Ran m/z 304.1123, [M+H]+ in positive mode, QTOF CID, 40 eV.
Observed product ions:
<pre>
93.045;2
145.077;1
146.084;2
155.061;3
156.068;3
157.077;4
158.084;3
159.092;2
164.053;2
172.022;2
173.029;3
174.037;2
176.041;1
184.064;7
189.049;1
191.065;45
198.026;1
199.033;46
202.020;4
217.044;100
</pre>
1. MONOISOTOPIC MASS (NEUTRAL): 303.1041
2. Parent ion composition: C15H18N3O2S+
3. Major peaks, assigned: 217.044 C11H9N2OS+, 202.020 C10H6N2OS+, 199.033 C11H7N2S+, 191.065 C10H11N2S+
4. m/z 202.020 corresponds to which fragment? C10H6N2OS+
5. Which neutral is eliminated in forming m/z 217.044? C4H9NO
6. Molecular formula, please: C15H17N3O2S
7. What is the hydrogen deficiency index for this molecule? 9
8. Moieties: alcohol, urea, pyridine, thiophene
9. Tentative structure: Cc1ccc(-c2ncccc2NC(=O)NC2(CO)CC2)s1
10. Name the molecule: 3-[1-(hydroxymethyl)cyclopropyl]-1-[2-(5-methylthiophen-2-yl)pyridin-3-yl]urea
